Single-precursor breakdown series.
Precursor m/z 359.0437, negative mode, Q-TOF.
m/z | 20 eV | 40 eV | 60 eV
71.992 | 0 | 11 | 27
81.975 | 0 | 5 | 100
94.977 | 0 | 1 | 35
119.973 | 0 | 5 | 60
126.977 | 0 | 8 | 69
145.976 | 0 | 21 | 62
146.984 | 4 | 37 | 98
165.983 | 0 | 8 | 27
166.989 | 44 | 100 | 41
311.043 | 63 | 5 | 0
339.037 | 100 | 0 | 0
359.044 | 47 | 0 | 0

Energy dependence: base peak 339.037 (C13H9F2N4O3S-) at low CE -> 81.975 (C3NS-) at high CE.
{"adduct": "[M-H]-", "fragments": "339.037 C13H9F2N4O3S-; 166.989 C4H2F3N2S-; 165.983 C6H2N2O2S-; 145.976 C4F2N2S-; 126.977 C4FN2S-; 81.975 C3NS-", "formula": "C13H11F3N4O3S", "smiles": "COc1ncccc1CNC(=O)C(=O)Nc1nc(C(F)(F)F)cs1"}
